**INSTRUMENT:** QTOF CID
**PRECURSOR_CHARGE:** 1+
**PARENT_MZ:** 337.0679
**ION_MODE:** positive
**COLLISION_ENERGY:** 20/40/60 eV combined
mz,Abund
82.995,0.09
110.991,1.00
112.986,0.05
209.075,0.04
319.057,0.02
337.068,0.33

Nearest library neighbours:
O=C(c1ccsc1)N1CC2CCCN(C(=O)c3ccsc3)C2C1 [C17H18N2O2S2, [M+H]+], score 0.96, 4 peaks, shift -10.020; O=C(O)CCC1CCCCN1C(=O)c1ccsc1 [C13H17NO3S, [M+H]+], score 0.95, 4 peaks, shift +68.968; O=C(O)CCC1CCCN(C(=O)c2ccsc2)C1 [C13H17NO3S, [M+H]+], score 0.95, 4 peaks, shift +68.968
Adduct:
[M+H]+
State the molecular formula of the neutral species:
C15H16N2O3S2
Identify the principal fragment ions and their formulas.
209.075 C10H13N2OS+, 110.991 C5H3OS+, 82.995 C4H3S+
Structure, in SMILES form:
Cc1nc(C2CCN(C(=O)c3ccsc3)CC2)sc1C(=O)O
